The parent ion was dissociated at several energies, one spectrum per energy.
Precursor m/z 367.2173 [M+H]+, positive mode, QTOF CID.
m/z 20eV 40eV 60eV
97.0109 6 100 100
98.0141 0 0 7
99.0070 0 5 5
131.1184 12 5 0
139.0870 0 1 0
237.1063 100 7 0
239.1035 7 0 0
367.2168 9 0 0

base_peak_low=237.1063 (C12H17N2OS+); base_peak_high=97.0109 (C5H5S+)
{"fragments": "237.1063 C12H17N2OS+, 131.1184 C6H15N2O+, 97.0109 C5H5S+", "formula": "C18H30N4O2S", "smiles": "s1cccc1CN1CCCC(CNC(=O)N(CC)CC(=O)NCC)C1"}
